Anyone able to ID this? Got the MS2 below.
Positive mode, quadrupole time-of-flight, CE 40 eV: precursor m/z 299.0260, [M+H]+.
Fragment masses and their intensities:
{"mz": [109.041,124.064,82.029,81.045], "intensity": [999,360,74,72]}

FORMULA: C12H11ClN2O3S
SMILES: COc1ccc(NS(=O)(=O)c2ccc(Cl)cc2)cn1
NAME: 4-chloro-N-(6-methoxypyridin-3-yl)benzene-1-sulfonamide
